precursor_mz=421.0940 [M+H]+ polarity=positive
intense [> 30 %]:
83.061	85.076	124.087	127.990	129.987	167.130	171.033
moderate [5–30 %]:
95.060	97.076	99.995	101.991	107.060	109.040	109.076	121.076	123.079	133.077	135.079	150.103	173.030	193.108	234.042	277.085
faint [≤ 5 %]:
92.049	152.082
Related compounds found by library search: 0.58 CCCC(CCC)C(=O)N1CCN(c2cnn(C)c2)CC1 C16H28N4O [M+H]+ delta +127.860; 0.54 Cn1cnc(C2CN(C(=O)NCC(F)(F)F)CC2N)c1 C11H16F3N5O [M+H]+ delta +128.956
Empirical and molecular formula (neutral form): C18H18Cl2N6O2
Fragment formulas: 171.033 C7H8ClN2O+; 167.130 C8H15N4+; 150.103 C8H12N3+; 127.990 C5H3ClNO+; 124.087 C6H10N3+; 109.076 C6H9N2+; 109.040 C5H5N2O+; 83.061 C4H7N2+
Connectivity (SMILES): Cn1cc(C2CN(C(=O)c3cc(Cl)c[nH]3)CCN2C(=O)c2cc(Cl)c[nH]2)cn1
Instrument: Bruker timsTOF Pro 2
Which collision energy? 60 eV
Collision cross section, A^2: 206.5
